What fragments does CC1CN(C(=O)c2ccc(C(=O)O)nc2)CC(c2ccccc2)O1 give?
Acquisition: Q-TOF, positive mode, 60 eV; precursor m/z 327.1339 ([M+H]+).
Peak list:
MZ = 103.0548, 121.0659, 79.0545, 77.0390, 84.0447, 91.0544, 76.0187, 78.0344, 104.0143, 130.0660, 127.0554, 167.0745, 128.0624
RA = 100, 14, 11, 10, 8, 8, 4, 4, 3, 3, 3, 3, 2
CCS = 179.9
